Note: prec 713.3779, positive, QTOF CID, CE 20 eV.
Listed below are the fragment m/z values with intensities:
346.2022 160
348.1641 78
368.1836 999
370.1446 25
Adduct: [2M+Na]+
Neutral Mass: 345.1940
Formula: C20H27NO4
